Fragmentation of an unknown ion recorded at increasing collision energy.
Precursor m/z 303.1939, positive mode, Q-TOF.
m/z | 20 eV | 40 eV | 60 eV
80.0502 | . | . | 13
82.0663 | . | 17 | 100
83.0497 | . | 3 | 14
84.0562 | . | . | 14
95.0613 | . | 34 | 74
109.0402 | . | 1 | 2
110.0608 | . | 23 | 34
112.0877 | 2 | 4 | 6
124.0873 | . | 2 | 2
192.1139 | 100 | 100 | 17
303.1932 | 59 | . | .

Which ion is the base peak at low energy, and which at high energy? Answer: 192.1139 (C10H14N3O+) and 82.0663 (C5H8N+), respectively.
1. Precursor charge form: [M+H]+
2. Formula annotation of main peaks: 192.1139 C10H14N3O+, 95.0613 C5H7N2+, 84.0562 C3H6N3+, 82.0663 C5H8N+, 80.0502 C5H6N+
3. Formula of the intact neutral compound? C15H22N6O
4. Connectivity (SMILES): CCn1c(C)nnc1CN1CCC(c2nc(C3CC3)no2)C1
